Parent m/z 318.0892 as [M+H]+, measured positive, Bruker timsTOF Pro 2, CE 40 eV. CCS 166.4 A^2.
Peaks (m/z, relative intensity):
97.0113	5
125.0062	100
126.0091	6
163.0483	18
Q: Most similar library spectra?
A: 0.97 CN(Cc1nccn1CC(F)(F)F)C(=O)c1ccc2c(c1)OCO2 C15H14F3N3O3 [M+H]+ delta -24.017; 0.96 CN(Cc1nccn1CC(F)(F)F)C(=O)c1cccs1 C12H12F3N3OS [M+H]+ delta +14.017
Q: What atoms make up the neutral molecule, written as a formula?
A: C13H14F3N3OS
Q: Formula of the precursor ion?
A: C13H15F3N3OS+
Q: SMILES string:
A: Cc1ccsc1C(=O)N(C)Cc1nccn1CC(F)(F)F
Q: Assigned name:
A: N,3-dimethyl-N-{[1-(2,2,2-trifluoroethyl)-1H-imidazol-2-yl]methyl}thiophene-2-carboxamide
